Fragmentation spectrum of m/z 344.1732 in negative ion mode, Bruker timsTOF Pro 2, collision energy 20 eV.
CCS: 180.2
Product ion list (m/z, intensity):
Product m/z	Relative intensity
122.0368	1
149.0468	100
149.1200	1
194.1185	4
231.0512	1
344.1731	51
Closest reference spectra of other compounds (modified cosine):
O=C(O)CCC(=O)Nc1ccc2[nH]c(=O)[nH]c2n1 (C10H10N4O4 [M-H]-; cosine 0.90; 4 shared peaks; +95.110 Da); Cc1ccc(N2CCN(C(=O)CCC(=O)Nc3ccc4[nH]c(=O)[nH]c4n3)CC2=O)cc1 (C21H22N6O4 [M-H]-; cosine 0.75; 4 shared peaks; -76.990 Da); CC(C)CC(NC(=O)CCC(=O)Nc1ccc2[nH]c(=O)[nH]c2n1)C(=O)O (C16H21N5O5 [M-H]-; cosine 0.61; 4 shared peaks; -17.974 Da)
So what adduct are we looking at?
[M-H]-
Suggest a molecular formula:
C17H23N5O3
To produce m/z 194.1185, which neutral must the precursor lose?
C6H6N4O
In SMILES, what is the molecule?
c1cc2[nH]c(=O)[nH]c2nc1NC(=O)CCC(=O)NC1CCCCCC1
